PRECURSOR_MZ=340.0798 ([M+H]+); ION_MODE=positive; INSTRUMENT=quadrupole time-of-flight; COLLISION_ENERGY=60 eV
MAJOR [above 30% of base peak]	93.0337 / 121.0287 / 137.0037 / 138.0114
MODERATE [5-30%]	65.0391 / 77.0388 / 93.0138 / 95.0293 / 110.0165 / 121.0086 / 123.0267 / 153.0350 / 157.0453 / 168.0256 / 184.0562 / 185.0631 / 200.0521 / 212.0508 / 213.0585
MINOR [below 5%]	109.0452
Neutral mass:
339.0718
Which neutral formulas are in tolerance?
C9H18ClF3N3O3P (-0.3 ppm), C16H12F3NO4 (+2.0 ppm), C10H13F3N5O3P (+5.1 ppm), C10H17ClF3NO6 (+8.5 ppm); 92 CHNOPSFCl formulas within 10 ppm
Formula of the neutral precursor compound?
C16H12F3NO4
SMILES:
COC(=O)c1cc(NC(=O)c2ccccc2OC(F)F)ccc1F
